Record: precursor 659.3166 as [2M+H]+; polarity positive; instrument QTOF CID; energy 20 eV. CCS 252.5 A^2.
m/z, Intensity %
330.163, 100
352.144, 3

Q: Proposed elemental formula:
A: C18H20FN3O2
